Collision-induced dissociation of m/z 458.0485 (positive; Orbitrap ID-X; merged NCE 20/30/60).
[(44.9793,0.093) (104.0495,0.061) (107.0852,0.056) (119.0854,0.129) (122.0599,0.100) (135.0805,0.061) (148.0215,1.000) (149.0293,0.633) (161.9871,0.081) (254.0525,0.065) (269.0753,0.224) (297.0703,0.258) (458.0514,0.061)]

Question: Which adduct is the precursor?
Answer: [M+H]+
Question: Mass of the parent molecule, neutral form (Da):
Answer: 457.0419
Question: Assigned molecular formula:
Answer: C22H17Cl2N3O2S
Question: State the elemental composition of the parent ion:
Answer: C22H18Cl2N3O2S+
Question: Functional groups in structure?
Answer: urea; benzene ring; thiazole; aryl chloride
Question: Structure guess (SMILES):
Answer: C(Oc1ccc(NC(=O)Nc2ccc(Cl)c(Cl)c2)c(C)c1)c1nc2ccccc2s1
Question: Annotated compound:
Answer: diflapolin
